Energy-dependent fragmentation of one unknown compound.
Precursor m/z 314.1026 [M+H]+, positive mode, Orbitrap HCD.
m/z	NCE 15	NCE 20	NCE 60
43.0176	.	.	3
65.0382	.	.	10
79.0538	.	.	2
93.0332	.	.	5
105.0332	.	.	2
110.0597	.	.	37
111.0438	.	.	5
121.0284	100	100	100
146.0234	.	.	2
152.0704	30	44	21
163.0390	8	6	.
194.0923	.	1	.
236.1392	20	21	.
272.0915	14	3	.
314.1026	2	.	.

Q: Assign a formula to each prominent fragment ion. 272.0915 C15H14NO4+; 152.0704 C8H10NO2+; 121.0284 C7H5O2+; 110.0597 C6H8NO+. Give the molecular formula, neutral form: C17H15NO5. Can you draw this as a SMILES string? CC(=O)Nc1ccc(OC(=O)c2ccccc2OC(C)=O)cc1. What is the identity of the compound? Benorilate.
